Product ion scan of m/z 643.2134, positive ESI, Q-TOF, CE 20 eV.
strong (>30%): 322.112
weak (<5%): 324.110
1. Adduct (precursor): [2M+H]+
2. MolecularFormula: C16H19NO4S
3. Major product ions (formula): 322.112 C16H20NO4S+
4. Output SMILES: Cc1ccc(C)c2c(C)c(C(=O)N3CC(S(C)(=O)=O)C3)oc12
